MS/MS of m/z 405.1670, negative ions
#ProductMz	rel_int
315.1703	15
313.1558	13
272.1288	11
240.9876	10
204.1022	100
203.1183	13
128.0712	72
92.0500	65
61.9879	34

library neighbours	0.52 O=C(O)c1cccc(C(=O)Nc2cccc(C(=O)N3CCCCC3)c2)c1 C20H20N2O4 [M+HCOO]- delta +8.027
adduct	[M+HCOO]-
formula	C19H24N2O5
smiles	O=C(O)C1CCN(C(=O)c2ccc(NC(=O)C3CCCOC3)cc2)CC1
name	1-[4-(oxane-3-amido)benzoyl]piperidine-4-carboxylic acid
instrument	Orbitrap ID-X
collision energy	NCE 60
